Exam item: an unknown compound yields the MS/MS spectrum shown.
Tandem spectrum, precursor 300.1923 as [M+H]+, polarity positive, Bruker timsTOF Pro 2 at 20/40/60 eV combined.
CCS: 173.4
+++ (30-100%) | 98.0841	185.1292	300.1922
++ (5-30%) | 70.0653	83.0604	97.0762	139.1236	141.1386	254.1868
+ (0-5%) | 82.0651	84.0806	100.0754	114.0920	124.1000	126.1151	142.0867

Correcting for [M+H]+, the parent compound comes out at 300.1923 - 1.0073 = 299.1850 Da.
Note: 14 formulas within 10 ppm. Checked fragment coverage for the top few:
C14H25N3O4 +1.7 ppm, 100%
C15H21N7 -2.7 ppm, 70%
C8H26N7O3P +5.2 ppm, 83%
C12H22FN7O -6.6 ppm, 79%
C14H26ClN5 -8.9 ppm, 70%
best_formula=C14H25N3O4 ppm_error=+1.7 rdbe=4
Product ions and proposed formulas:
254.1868 C13H24N3O2+, loss of formic acid (or H2O + CO) (CH2O2)
185.1292 C9H17N2O2+, loss of C5H9NO2
98.0841 C5H10N2+, loss of C9H16NO4
97.0762 C5H9N2+, loss of C9H17NO4
83.0604 C4H7N2+, loss of C10H19NO4
Q: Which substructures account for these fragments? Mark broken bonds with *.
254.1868 *C(CC)N1CCN(CC(=O)N2CCOCC2)CC1
185.1292 *CN1CCN(C(CC)C(=O)O)CC1
98.0841 *CN1CCN(*)CC1
97.0762 *CN1CCN(*)CC1
Answer: 2-{4-[2-(morpholin-4-yl)-2-oxoethyl]piperazin-1-yl}butanoic acid; C14H25N3O4; CCC(C(=O)O)N1CCN(CC(=O)N2CCOCC2)CC1
